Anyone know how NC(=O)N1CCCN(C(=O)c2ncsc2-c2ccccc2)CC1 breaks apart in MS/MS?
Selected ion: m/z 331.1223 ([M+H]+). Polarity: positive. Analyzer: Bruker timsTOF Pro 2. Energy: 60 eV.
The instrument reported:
MAJOR: m/z 89.039; 133.011; 188.017
MODERATE: m/z 116.050; 160.022; 161.007
MINOR: m/z 121.012; 127.042; 144.045; 159.015; 187.033; 206.028; 231.060
